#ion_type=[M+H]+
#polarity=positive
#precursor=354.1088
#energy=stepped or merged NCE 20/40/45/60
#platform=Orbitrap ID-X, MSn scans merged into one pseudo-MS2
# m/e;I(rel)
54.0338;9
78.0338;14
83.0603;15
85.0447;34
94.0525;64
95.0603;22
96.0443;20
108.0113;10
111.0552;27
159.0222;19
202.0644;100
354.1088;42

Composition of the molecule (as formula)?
C13H18F3N3O3S
Structure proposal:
CCC(CC(F)(F)F)C(=O)Nc1ccc(S(=O)(=O)N(C)C)cn1
